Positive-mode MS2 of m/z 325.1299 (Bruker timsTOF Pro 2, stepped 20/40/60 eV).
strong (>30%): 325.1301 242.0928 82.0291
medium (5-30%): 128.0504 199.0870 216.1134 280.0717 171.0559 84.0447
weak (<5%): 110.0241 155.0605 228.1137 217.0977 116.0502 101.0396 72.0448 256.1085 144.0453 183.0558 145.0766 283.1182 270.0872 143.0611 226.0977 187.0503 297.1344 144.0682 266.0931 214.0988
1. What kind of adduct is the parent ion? [M+H]+
2. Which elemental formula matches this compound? C17H16N4O3
3. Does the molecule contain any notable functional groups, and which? amide; benzene ring; pyridine
4. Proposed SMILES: CCNC(=O)c1cc(NC(=O)c2cc(C)no2)nc2ccccc12
